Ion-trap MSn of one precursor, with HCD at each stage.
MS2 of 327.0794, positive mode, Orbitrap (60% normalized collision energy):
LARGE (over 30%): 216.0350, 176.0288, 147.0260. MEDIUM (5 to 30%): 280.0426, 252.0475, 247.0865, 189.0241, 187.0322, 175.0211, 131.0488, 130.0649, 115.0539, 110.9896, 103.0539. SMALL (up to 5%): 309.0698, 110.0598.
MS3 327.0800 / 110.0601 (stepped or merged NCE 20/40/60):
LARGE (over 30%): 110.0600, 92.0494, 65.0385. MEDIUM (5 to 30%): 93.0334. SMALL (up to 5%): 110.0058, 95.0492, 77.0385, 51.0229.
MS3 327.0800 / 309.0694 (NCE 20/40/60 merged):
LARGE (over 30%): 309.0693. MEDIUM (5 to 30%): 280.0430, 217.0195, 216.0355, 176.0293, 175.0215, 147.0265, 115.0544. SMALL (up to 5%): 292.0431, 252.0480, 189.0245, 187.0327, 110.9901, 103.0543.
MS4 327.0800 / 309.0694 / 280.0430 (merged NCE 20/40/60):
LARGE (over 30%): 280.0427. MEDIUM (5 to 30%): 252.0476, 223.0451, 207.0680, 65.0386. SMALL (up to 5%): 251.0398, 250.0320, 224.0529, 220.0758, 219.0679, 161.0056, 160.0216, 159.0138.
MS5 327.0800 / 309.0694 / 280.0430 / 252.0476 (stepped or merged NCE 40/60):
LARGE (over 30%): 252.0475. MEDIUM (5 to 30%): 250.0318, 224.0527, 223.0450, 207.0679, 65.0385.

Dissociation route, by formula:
C17H15N2O3S+, minus H2O gives C17H13N2O2S+, minus CH3N gives C16H10NO2S+, minus CO gives C15H10NOS+
Fragmented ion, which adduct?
[M+H]+
What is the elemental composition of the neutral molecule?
C17H14N2O3S
Which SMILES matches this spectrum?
OC(CNc1nc2ccccc2o1)c1ccc(-c2ccco2)s1
